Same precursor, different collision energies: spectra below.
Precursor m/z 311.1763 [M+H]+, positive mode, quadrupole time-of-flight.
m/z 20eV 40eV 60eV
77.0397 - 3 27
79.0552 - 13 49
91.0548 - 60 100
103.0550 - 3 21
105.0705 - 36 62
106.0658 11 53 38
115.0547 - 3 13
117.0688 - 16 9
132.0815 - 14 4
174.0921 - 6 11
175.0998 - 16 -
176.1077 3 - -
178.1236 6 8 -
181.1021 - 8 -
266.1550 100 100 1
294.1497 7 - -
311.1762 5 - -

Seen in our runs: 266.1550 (C18H20NO+) tops the low-energy scan, 91.0548 (C7H7+) tops the high-energy scan.
1. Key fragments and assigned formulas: 266.1550 C18H20NO+, 175.0998 C11H13NO+, 174.0921 C11H12NO+, 132.0815 C9H10N+, 117.0688 C9H9+, 115.0547 C9H7+, 106.0658 C7H8N+, 105.0705 C8H9+
2. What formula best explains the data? C19H22N2O2
3. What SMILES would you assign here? NC(C(=O)N1CCOC(Cc2ccccc2)C1)c1ccccc1
4. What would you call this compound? 2-amino-1-(2-benzylmorpholin-4-yl)-2-phenylethan-1-one
